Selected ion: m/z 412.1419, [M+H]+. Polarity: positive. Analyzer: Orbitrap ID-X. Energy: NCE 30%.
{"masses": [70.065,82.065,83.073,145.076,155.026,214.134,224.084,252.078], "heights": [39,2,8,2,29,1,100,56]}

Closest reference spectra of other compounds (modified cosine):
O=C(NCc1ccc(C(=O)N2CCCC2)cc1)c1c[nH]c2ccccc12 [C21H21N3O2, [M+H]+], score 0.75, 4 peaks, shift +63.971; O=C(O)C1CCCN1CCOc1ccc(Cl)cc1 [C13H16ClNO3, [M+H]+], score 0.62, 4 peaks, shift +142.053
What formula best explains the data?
C22H22ClN3O3
Formula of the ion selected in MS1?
C22H23ClN3O3+
Which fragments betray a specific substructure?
70.065 = pyrrolinium (proline/pyrrolidine immonium)
Q: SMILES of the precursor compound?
Cc1cccc(-c2noc(C3CCCN3C(=O)COc3ccc(Cl)cc3C)n2)c1
Any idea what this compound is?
2-(4-CHLORO-2-METHYLPHENOXY)-1-{2-[3-(3-METHYLPHENYL)-1,2,4-OXADIAZOL-5-YL]PYRROLIDIN-1-YL}ETHAN-1-ONE
